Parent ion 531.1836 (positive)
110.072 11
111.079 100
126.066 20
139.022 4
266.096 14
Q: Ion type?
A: [2M+H]+
Q: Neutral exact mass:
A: 265.0885
Q: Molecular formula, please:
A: C12H15N3O2S
Q: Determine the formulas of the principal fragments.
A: 139.022 C7H7OS+, 110.072 C5H8N3+
Q: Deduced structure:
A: Cc1ccc(S(=O)(=O)Cc2nnc(C)n2C)cc1
Q: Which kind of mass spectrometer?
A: Bruker timsTOF Pro 2
Q: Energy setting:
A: 60 eV
Q: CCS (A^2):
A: 221.6
